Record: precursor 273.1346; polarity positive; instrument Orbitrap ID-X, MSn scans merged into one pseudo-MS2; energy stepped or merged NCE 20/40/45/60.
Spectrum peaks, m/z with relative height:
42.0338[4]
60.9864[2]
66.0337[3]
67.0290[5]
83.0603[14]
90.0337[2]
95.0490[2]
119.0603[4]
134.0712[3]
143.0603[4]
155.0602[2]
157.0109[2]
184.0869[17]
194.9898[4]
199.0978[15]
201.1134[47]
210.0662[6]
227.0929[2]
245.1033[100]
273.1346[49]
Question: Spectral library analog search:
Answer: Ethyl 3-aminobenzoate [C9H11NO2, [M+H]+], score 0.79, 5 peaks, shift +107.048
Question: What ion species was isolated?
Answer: [M+H]+
Question: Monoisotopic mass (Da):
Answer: 272.1273
Question: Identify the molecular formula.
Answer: C14H16N4O2
Question: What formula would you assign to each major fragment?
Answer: 245.1033 C12H13N4O2+, 201.1134 C11H13N4+, 184.0869 C11H10N3+
Question: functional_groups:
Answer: ester; aniline nitrogen; benzene ring; pyrimidine
Question: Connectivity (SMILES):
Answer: CCOC(=O)c1ccc(Nc2nc(C)cc(N)n2)cc1
